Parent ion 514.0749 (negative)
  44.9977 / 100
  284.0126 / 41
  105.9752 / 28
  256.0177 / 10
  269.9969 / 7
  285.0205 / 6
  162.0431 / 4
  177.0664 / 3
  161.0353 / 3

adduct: [M+HCOO]-
candidate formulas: C22H19N3O5S2 (+0.2 ppm), C25H16ClN5OS (+0.6 ppm), C13H17ClF5N5O6 (-4.4 ppm); 189 CHNOPSFCl formulas within 5 ppm
formula: C22H19N3O5S2
fragments: 284.0126 C13H6N3O3S-; 256.0177 C12H6N3O2S-; 162.0431 C8H6N2O2-; 105.9752 C5NS-
smiles: s1c(-n2cnc3cc(OC)c(OC)cc32)cc(OCc2ccccc2S(C)(=O)=O)c1C#N
instrument: Orbitrap ID-X
collision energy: 60% (normalized)
